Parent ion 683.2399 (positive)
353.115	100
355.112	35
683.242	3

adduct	[2M+Na]+
neutral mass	330.1247
formula	C17H19ClN4O
instrument	Bruker timsTOF Pro 2
collision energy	stepped 20/40/60 eV
ccs	255.0
